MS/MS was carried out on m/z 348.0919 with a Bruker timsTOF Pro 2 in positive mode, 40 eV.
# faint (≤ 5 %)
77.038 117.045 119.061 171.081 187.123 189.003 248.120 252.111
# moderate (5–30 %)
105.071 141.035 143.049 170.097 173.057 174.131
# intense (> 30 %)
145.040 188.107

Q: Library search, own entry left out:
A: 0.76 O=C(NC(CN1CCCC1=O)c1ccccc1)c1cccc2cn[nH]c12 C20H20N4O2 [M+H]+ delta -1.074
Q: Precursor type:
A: [M+H]+
Q: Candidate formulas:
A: C12H12F3N5O4 (+1.4 ppm), C10H14F5N5OS (+2.0 ppm), C14H18FNO6S (+2.1 ppm), C16H15FN3O3P (+3.2 ppm), C16H23Cl2NOS (-9.0 ppm); 84 CHNOPSFCl formulas within 10 ppm
Q: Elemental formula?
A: C14H18FNO6S
Q: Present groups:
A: carboxylic acid, methoxy, sulfonamide, benzene ring, aryl fluoride
Q: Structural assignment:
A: COc1ccc(S(=O)(=O)NCC2(C(=O)O)CCOCC2)cc1F
